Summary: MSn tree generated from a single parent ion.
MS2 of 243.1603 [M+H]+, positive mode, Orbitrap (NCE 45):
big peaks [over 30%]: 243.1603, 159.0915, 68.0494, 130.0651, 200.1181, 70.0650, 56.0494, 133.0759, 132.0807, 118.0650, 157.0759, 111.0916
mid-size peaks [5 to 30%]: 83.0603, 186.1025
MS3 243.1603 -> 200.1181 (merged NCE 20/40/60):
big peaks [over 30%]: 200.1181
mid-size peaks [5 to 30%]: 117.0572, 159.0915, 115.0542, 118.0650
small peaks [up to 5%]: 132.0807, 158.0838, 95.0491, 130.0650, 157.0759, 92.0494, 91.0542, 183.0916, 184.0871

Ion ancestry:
C14H19N4+ -(C2H5N)-> C12H14N3+
Formula	C14H18N4
Smiles	Cc1cc(N2CCNCC2)n(-c2ccccc2)n1
